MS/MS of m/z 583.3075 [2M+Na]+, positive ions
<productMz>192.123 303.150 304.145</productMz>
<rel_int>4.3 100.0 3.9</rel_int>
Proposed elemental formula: C15H21FN2O2
IHD? 6
Resolved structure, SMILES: COCC(=O)NC1CCCN(c2cc(C)ccc2F)C1
Instrument: Bruker timsTOF Pro 2
Energy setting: 60 eV
Collision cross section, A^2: 252.3
